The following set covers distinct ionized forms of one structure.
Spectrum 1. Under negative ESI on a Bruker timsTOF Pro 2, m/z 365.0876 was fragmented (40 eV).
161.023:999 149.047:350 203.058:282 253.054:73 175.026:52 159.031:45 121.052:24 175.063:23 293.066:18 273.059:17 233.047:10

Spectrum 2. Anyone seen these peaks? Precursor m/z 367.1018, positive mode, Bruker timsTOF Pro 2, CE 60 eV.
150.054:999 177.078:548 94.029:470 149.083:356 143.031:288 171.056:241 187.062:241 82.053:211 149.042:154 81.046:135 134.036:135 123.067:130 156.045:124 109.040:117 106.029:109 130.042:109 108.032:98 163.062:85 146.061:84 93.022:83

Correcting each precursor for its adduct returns 366.0949 from 365.0876 as [M-H]-, 366.0945 from 367.1018 as [M+H]+.
{"formula": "C16H13F3N4O3", "fragments": "from the [M-H]- precursor, 175.026 C7H3N4O2-; 161.023 C7H4F3O-; 159.031 C7H3N4O-; 149.047 C6H5N4O-", "smiles": "CC(Oc1ccccc1C(F)(F)F)C(=O)Nc1nnc(-c2ccoc2)[nH]1"}
